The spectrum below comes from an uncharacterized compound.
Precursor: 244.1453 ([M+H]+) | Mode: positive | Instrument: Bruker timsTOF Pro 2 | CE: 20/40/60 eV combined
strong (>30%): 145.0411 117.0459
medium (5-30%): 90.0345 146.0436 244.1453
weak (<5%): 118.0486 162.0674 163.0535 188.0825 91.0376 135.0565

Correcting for [M+H]+, the parent compound comes out at 244.1453 - 1.0073 = 243.1380 Da.
How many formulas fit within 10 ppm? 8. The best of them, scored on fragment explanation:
C12H22NO2P -3.3 ppm, 83%
C14H17N3O +3.5 ppm, 94%
C13H22ClNO -4.0 ppm, 46%
C9H17F4N3 +8.9 ppm, 47%
Formula C14H17N3O matches the most product ion signal (+3.5 ppm, 8 rings plus double bonds).
How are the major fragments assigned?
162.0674 C8H8N3O+, loss of C6H10
145.0411 C8H5N2O+, loss of C6H13N
117.0459 C7H5N2+, loss of C7H13NO
90.0345 C6H4N+, loss of C8H14N2O
Which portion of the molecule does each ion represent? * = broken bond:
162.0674 *NC(=O)c1cc2cccn2cn1
145.0411 *C(=O)c1cc2cccn2cn1
117.0459 *c1cc2cccn2cn1
Result: N-(1,2,2-trimethylcyclopropyl)pyrrolo[1,2-c]pyrimidine-3-carboxamide | C14H17N3O | CC1(C)CC1(C)NC(=O)c1cc2cccn2cn1
